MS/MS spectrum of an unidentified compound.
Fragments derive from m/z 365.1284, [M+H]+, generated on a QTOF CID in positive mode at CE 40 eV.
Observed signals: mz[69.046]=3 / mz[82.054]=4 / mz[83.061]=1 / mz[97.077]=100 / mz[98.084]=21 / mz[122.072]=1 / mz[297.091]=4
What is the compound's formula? C16H20N4O4S
Annotation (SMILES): CN1CCN(S(=O)(=O)c2cccc3c2OCCO3)CC1c1ncc[nH]1
